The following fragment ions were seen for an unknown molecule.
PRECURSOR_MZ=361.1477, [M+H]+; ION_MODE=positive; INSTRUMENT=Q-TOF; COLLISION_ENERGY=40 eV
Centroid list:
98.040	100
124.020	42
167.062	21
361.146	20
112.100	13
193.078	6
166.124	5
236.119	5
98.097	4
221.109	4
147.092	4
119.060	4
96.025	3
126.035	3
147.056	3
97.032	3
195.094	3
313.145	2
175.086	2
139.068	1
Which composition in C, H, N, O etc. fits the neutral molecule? C18H18F2N4O2. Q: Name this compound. 1,4-bis(3-fluoropyridine-4-carbonyl)-2,3-dimethylpiperazine. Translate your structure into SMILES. CC1C(C)N(C(=O)c2ccncc2F)CCN1C(=O)c1ccncc1F.
